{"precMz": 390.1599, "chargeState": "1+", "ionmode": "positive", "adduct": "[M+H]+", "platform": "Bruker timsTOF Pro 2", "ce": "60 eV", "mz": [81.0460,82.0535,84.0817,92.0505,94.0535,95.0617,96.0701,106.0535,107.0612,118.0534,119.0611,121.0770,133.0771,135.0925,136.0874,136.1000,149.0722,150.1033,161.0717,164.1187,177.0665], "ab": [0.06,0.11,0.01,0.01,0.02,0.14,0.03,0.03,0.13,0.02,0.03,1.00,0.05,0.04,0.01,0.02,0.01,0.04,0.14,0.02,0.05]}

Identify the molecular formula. C18H23N5O3S
Annotated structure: c12nccn1CC(CN(C)S(=O)(=O)c1ccc3c(c1)n(C)c(=O)n3C)CC2
